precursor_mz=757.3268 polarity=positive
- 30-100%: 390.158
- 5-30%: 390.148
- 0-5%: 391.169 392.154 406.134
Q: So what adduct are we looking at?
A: [2M+Na]+
Q: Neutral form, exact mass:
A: 367.1678
Q: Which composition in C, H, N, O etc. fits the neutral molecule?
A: C16H25N5O3S
Q: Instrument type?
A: Bruker timsTOF Pro 2
Q: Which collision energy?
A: 20 eV
Q: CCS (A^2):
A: 268.2
